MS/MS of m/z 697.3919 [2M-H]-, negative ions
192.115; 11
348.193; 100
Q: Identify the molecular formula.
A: C18H27N3O4
Q: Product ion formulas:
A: 348.193 C18H26N3O4-; 192.115 C10H14N3O-
Q: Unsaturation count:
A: 7
Q: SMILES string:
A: CCCn1ncc(C(=O)NCC(C(=O)O)C2CCOCC2)c1C1CC1
Q: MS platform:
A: Bruker timsTOF Pro 2
Q: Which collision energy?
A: 20/40/60 eV combined
Q: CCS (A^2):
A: 258.8
